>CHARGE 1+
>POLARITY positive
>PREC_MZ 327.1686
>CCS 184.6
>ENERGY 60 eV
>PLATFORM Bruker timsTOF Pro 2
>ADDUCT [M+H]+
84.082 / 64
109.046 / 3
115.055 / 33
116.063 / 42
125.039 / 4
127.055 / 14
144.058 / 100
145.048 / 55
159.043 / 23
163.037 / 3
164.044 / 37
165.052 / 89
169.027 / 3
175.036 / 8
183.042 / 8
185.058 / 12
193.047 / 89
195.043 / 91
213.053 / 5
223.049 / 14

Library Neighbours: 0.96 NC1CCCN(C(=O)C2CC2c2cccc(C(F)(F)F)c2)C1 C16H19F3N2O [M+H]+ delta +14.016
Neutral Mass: 326.1606
Formula: C17H21F3N2O
Smiles: CNC1CCCN(C(=O)C2CC2c2cccc(C(F)(F)F)c2)C1
